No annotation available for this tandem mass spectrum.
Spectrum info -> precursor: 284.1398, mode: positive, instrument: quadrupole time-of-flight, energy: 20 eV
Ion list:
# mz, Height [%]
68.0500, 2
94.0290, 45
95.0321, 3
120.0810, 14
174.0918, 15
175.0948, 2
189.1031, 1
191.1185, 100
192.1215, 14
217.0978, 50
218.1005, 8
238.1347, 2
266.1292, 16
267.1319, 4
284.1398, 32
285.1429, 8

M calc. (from [M+H]+): 284.1398 - 1.0073 = 283.1325 Da
The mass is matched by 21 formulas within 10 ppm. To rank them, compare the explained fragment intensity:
C16H17N3O2 +1.6 ppm, 86%
C7H19FN7O2P +1.2 ppm, 71%
C8H19ClFN7O +0.6 ppm, 65%
C13H18FN3O3 -2.5 ppm, 62%
C9H14FN9O +7.0 ppm, 62%
C16H17N3O2 explains the most fragment signal, so it is taken as the formula (+1.6 ppm, 10 rings plus double bonds).
So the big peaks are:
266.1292 C16H16N3O+, loss of water (H2O)
217.0978 C12H13N2O2+, loss of C4H5N
191.1185 C11H15N2O+, loss of C5H3NO
174.0918 C11H12NO+, loss of C5H6N2O
94.0290 C5H4NO+, loss of C11H14N2O
Hence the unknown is CC1CC(NC(=O)c2ccc[nH]2)C(=O)N1c1ccccc1, corresponding to C16H17N3O2.
